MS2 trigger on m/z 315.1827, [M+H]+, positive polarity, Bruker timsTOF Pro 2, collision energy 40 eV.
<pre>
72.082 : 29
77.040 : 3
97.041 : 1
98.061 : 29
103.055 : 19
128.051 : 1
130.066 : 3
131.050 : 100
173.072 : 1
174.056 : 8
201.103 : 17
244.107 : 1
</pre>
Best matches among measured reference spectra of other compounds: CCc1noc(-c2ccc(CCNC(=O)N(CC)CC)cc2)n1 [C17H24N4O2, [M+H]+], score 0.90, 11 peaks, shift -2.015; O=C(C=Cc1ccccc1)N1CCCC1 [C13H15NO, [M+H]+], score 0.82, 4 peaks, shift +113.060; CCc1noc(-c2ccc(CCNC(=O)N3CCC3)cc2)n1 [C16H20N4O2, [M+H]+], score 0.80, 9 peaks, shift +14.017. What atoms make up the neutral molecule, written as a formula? C17H22N4O2. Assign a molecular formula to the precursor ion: C17H23N4O2+. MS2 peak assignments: 131.050 C9H7O+, 98.061 C5H8NO+, 72.082 C4H10N+. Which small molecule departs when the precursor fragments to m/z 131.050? C8H16N4O. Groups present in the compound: urea; benzene ring; pyrrolidine. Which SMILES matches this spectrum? CCc1noc(-c2ccc(CCNC(=O)N3CCCC3)cc2)n1.
